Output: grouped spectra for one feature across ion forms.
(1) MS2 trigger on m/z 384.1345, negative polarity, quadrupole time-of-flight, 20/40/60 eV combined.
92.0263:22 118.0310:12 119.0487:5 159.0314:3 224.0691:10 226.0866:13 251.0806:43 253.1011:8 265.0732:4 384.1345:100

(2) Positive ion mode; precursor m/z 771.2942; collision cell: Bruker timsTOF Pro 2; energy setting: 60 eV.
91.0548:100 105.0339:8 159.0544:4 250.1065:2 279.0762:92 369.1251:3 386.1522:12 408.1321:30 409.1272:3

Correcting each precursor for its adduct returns 385.1418 from 384.1345 as [M-H]-; 385.1435 from 771.2942 as [2M+H]+.
Q: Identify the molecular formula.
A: C23H19N3O3
Q: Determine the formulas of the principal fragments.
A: from the [2M+H]+ precursor, 369.1251 C23H17N2O3+, 279.0762 C16H11N2O3+, 159.0544 C9H7N2O+, 105.0339 C7H5O+, 91.0548 C7H7+
Q: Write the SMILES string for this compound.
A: c1(OCc2nnc(-c3ccccc3)o2)cccc(C(=O)NCc2ccccc2)c1
Q: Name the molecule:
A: N-benzyl-3-[(5-phenyl-1,3,4-oxadiazol-2-yl)methoxy]benzamide
